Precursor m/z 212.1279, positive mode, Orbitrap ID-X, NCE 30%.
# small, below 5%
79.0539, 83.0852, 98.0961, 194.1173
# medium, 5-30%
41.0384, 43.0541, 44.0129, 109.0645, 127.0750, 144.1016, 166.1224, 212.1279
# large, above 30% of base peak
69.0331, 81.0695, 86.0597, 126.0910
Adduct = [M+H]+
Candidate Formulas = C11H17NO3 (-1.0 ppm), C6H18ClN5O (+3.0 ppm), C5H18N5O2P (+3.8 ppm); 4 CHNOPSFCl formulas within 5 ppm
Formula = C11H17NO3
Fragments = 166.1224 C10H16NO+, 144.1016 C7H14NO2+, 126.0910 C7H12NO+, 86.0597 C4H8NO+, 81.0695 C6H9+, 69.0331 C4H5O+, 44.0129 CH2NO+, 43.0541 C3H7+
Smiles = O=C(O)C1CCC(NC(=O)C2CC2)CC1
Name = 4-cyclopropaneamidocyclohexane-1-carboxylic acid
